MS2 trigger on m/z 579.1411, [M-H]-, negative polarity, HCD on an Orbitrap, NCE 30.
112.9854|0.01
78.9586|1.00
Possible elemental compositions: C23H26FN6O9P (+0.1 ppm), C20H30ClF5N6O2S2 (+0.6 ppm), C31H22F2N6O2S (-1.6 ppm), C29H16F4N10 (-2.0 ppm), C25H29N2O12P (+4.4 ppm); 418 CHNOPSFCl formulas within 5 ppm. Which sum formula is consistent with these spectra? C23H26FN6O9P. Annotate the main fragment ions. 78.9586 O3P-. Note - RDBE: 14. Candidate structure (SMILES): COc1cc(Nc2ncc(F)c(Nc3ccc4c(n3)N(COP(=O)(O)O)C(=O)C(C)(C)O4)n2)cc(OC)c1OC. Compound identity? Fostamatinib.
